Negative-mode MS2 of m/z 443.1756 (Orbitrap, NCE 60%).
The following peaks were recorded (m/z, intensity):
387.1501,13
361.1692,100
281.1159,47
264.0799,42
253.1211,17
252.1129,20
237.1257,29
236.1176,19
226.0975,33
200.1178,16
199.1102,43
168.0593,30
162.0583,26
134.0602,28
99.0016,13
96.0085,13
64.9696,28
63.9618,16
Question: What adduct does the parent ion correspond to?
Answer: [M-H]-
Question: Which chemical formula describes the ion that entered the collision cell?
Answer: C22H27N4O4S-
Question: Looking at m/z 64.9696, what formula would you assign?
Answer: HO2S-
Question: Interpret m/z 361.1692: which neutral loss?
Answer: C4H2O2
Question: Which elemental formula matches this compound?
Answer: C22H28N4O4S
Question: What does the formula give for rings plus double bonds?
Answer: 11
Question: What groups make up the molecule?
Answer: lactam; sulfonamide; benzene ring; pyrazole
Question: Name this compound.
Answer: 3-[3-(AZEPANE-1-SULFONYL)-4-METHYLPHENYL]-2-ETHYL-4H,5H,6H,7H,8H-PYRAZOLO[1,5-A][1,3]DIAZEPINE-5,8-DIONE
Question: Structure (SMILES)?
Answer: CCc1nn2c(c1-c1ccc(C)c(S(=O)(=O)N3CCCCCC3)c1)NC(=O)CCC2=O
